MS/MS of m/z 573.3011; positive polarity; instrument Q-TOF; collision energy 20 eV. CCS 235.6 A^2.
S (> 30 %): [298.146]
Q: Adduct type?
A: [2M+Na]+
Q: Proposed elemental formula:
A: C13H25NO3S
Q: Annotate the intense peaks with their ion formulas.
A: 298.146 C13H25NNaO3S+
